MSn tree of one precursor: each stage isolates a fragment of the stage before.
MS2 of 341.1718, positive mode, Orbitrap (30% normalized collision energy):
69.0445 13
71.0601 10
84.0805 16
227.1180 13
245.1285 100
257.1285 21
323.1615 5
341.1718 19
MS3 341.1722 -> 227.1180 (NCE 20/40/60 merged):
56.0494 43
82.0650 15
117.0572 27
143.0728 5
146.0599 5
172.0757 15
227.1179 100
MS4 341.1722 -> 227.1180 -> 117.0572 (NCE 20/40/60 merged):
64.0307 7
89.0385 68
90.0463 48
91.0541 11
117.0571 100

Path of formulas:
C17H21N6O2+ -(C3H6N4O)-> C14H15N2O+ -(C6H8NO)-> C8H7N+
Question: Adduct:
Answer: [M+H]+
Question: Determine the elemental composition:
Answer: C17H20N6O2
Question: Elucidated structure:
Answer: Cn1nnc(CN2CCC(c3c[nH]c4ccc(C(=O)O)cc34)CC2)n1
